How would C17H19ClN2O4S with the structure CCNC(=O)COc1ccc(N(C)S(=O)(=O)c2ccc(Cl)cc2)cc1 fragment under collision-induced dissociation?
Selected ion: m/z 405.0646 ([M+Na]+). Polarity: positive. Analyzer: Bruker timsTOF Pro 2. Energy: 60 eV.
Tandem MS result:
over 30%: [122.060 [C7H8NO+]	86.059 [C4H8NO+]]
5 to 30%: [162.065	135.064	120.046	114.000	111.000	110.997	106.068	94.064 [C6H8N+]	94.042	77.040 [C6H5+]]
up to 5%: [134.063	109.047	94.995 [C5H3S+]]
CCS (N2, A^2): 191.4
